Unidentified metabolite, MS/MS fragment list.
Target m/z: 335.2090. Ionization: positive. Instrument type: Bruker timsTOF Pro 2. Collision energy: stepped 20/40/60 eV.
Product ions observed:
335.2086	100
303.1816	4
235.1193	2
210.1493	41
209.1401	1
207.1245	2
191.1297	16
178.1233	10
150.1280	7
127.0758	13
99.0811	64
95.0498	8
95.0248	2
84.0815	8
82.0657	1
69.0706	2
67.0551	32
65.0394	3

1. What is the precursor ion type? [M+H]+
2. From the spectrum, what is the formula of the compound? C17H26N4O3
3. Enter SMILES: CNC(=O)c1ccn(C2CCCN(C(=O)C3(COC)CCC3)C2)n1
